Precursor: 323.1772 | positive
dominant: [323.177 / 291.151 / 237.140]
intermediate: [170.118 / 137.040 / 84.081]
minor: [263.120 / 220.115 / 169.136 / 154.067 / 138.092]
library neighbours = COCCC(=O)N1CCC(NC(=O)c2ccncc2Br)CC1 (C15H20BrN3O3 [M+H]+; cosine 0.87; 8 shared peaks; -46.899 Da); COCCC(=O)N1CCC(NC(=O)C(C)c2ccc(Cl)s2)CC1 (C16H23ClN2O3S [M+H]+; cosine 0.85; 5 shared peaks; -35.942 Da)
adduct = [M+H]+
candidate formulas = C19H27ClO2 (-0.1 ppm), C17H23FN2O3 (+2.0 ppm), C20H22N2O2 (+5.6 ppm), C14H27FN2O3S (-8.4 ppm); 28 CHNOPSFCl formulas within 10 ppm
formula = C17H23FN2O3
fragments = 291.151 C16H20FN2O2+; 237.140 C13H18FN2O+; 137.040 C8H6FO+
diagnostic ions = 84.081 = tetrahydropyridinium (piperidine type)
rdbe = 7
groups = amide; methoxy; benzene ring; piperidine; aryl fluoride
name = 2-fluoro-N-[1-(3-methoxypropanoyl)piperidin-4-yl]-5-methylbenzamide
smiles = N(C(=O)c1cc(C)ccc1F)C1CCN(C(=O)CCOC)CC1
instrument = Bruker timsTOF Pro 2
collision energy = 20 eV
ccs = 177.5
